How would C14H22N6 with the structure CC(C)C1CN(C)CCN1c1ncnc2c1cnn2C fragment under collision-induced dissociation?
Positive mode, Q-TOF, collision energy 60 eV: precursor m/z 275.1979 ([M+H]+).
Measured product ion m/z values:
strong (>30%): 176.0936 133.0517
medium (5-30%): 200.0931 188.0929 174.0777 149.0828 148.0756 123.0676 108.0567 106.0406
weak (<5%): 214.1096 135.0659 132.0560 81.0453 78.0350 77.0147
